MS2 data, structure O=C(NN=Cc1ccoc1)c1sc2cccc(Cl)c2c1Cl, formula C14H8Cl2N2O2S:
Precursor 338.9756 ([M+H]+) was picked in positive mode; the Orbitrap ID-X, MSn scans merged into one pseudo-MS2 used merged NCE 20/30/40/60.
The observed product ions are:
- 66.0336;10
- 87.0228;5
- 92.9793;5
- 94.0286;36
- 130.9949;8
- 137.0344;4
- 156.9606;29
- 165.9639;65
- 200.9327;58
- 227.9437;4
- 228.9277;100
- 338.9756;15
